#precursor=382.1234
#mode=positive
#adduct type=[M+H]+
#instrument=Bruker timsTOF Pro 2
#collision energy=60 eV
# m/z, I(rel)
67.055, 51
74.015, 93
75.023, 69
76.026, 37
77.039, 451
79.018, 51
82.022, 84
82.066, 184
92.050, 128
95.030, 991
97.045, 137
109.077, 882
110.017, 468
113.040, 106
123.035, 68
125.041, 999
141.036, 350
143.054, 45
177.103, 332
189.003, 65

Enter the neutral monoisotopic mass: 381.1159. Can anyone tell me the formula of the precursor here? C17H21FN3O4S+. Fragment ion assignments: 125.041 C7H6FO+, 95.030 C6H4F+, 82.066 C5H8N+. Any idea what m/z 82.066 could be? C5H8N+. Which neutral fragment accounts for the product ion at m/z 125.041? C10H15N3O3S. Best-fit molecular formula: C17H20FN3O4S. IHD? 9. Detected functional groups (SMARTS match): methoxy, sulfonamide, benzene ring, aryl fluoride. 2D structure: COc1ccc(S(=O)(=O)NC2(c3noc(C4CC4)n3)CCCC2)cc1F.
